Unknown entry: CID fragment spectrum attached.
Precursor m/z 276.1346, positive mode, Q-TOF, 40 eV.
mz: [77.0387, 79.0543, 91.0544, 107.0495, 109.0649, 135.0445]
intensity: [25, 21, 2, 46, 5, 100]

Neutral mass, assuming [M+H]+: 276.1346 - 1.0073 = 275.1273 Da.
Entry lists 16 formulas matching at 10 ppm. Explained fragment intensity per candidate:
C6H19ClFN7O2 +0.2 ppm, 77%
C14H17N3O3 +1.2 ppm, 100%
C9H18ClN7O +4.3 ppm, 100%
C8H18N7O2P +5.0 ppm, 100%
C12H14FN7 -7.8 ppm, 50%
Parsimony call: C14H17N3O3 (+1.2 ppm, RDBE 8) beats C9H18ClN7O, which covers the fragments equally but needs more heteroatom kinds.
Observed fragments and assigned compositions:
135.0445 C8H7O2+, loss of C6H11N3O
109.0649 C7H9O+, loss of C7H9N3O2
107.0495 C7H7O+, loss of C7H11N3O2
79.0543 C6H7+, loss of C8H11N3O3
77.0387 C6H5+, loss of C8H13N3O3; phenyl
Substructures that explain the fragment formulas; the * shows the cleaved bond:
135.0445 *C(=O)c1ccc(C)c(O)c1
109.0649 *c1ccc(C)c(O)c1
107.0495 *c1ccc(C)c(O)c1
The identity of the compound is Cc1nc(C(C)(C)NC(=O)c2ccc(C)c(O)c2)no1, formula C14H17N3O3.
